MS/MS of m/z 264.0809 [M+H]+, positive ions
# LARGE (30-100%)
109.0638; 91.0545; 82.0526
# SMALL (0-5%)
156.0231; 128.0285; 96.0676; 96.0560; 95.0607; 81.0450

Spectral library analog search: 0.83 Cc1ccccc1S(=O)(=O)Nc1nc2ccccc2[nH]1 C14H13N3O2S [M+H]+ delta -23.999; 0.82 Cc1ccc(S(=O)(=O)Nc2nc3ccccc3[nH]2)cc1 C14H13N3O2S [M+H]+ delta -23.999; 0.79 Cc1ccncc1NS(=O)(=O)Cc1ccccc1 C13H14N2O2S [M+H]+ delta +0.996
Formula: C12H13N3O2S
Diagnostic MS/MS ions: 91.0545 = benzyl/tropylium
What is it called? N-(6-aminopyridin-3-yl)-1-phenylmethanesulfonamide
SMILES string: Nc1ccc(NS(=O)(=O)Cc2ccccc2)cn1
Which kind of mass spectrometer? Bruker timsTOF Pro 2
Collision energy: 40 eV
Collision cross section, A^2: 158.6
